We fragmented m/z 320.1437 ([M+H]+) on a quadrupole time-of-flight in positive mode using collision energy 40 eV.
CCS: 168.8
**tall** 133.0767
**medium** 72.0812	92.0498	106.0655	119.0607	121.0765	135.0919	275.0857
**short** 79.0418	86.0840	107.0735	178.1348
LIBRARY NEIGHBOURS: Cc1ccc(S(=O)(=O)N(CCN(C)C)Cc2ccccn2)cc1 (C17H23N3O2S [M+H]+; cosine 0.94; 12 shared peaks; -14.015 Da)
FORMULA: C16H21N3O2S
SMILES: CN(C)CCN(Cc1ccccn1)S(=O)(=O)c1ccccc1
NAME: N-[2-(dimethylamino)ethyl]-N-[(pyridin-2-yl)methyl]benzenesulfonamide
